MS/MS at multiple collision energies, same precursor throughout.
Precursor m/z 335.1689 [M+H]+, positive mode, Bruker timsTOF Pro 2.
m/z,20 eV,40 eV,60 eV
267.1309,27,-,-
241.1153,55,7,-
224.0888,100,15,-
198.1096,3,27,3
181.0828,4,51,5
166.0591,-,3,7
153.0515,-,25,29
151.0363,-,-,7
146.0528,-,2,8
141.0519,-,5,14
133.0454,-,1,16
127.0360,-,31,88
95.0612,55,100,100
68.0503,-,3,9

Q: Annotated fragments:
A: 267.1309 C14H17F2N2O+; 241.1153 C12H15F2N2O+; 224.0888 C12H12F2NO+; 198.1096 C11H14F2N+; 181.0828 C11H11F2+; 153.0515 C9H7F2+; 141.0519 C8H7F2+; 127.0360 C7H5F2+
Q: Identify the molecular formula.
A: C17H20F2N4O
Q: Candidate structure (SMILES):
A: CC(NC(=O)N1CCC(c2ccc(F)c(F)c2)CC1)c1cn[nH]c1
Q: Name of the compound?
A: 4-(3,4-difluorophenyl)-N-[1-(1H-pyrazol-4-yl)ethyl]piperidine-1-carboxamide
